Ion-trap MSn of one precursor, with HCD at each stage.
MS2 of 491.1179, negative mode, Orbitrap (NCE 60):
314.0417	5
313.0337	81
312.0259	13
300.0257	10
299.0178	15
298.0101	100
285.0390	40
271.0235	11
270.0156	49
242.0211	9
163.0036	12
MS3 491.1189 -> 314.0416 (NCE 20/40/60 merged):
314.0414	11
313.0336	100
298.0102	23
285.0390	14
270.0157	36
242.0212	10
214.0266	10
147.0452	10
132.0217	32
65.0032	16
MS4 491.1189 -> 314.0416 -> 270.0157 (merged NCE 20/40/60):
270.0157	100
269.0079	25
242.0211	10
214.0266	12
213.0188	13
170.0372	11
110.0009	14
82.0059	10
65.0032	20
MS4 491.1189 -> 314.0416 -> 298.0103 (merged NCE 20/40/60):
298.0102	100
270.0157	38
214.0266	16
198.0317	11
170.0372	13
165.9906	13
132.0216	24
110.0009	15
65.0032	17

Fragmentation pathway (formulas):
C23H23O12- -(C7H13O5)-> C16H10O7- -(C2H4O)-> C14H6O6-
C23H23O12- -(C7H13O5)-> C16H10O7- -(CH4)-> C15H6O7-
adduct	[M-H]-
formula	C23H24O12
class	Phenylpropanoids and polyketides > Flavonoids > Flavonoid glycosides
np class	Shikimates and Phenylpropanoids > Flavonoids
smiles	COc1cc(-c2cc(=O)c3c(O)c(OC)c(OC4OC(CO)C(O)C(O)C4O)cc3o2)ccc1O
name	jaceoside
main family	Asteraceae
